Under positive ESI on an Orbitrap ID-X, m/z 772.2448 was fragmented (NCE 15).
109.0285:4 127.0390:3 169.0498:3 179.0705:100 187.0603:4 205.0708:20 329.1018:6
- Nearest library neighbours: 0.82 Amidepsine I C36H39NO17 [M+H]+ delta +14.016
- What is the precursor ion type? [M+H]+
- Neutral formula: C37H41NO17
- State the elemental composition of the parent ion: C37H42NO17+
- Give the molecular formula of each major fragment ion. 329.1018 C18H17O6+, 205.0708 C8H13O6+, 187.0603 C8H11O5+, 179.0705 C10H11O3+, 169.0498 C8H9O4+, 109.0285 C6H5O2+
- Chemical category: Phenylpropanoids and polyketides > Tannins > Hydrolyzable tannins
- Structure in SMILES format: COc1cc(C)c(C(=O)Oc2cc(C)c(C(=O)Oc3cc(C)c(C(=O)NC(C)C(=O)O)c(O)c3)c(OC3OC(CO)C(O)C(O)C3OC(C)=O)c2)c(OC)c1
- Give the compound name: Amidepsine H
